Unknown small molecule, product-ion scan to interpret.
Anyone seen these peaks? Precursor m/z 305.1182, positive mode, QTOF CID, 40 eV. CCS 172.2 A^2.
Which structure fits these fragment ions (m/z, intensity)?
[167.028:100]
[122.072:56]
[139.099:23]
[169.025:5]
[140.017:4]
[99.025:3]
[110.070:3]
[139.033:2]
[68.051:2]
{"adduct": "[M+H]+", "formula": "C13H16N6OS", "smiles": "c1(NC(=O)NCc2nc(C3CC3)n[nH]2)nc2c(s1)CCC2", "name": "1-{4H,5H,6H-cyclopenta[d][1,3]thiazol-2-yl}-3-[(3-cyclopropyl-1H-1,2,4-triazol-5-yl)methyl]urea"}
